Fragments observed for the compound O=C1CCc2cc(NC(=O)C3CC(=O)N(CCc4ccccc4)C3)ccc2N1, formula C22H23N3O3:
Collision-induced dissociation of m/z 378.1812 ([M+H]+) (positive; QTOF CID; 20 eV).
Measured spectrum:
m/z (Th)	height	ion
378.182	100	C22H24N3O3+
134.097	90	C9H12N+
163.088	15	C9H11N2O+
105.071	14	C8H9+
245.092	7	C13H13N2O3+
216.102	5	C13H14NO2+
188.108	3	C12H14NO+
CCS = 198.3
